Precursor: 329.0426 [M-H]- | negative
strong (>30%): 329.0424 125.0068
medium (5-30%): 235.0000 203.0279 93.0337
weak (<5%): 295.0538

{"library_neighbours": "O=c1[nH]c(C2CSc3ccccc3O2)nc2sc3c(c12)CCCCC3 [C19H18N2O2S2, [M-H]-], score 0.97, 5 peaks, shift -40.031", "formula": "C16H14N2O2S2", "precursor_ion": "C16H13N2O2S2-", "fragments": "235.0000 C10H7N2OS2-; 203.0279 C10H7N2OS-; 125.0068 C6H5OS-; 93.0337 C6H5O-", "smiles": "Cc1sc2nc(C3CSc4ccccc4O3)[nH]c(=O)c2c1C", "instrument": "Bruker timsTOF Pro 2", "collision_energy": "20 eV", "ccs": "190.7"}
